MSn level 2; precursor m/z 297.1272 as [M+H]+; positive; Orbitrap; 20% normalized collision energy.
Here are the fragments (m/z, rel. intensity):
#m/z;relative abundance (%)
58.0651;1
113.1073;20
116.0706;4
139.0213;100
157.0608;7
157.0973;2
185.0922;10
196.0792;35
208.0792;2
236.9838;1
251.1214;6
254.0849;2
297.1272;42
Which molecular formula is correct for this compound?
C14H20N2O3S
Detected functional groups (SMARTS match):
carboxylic acid; amide; tertiary amine; thiophene
Identify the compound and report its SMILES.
CCc1ccc(C(=O)N2CCCN(CC(=O)O)CC2)s1
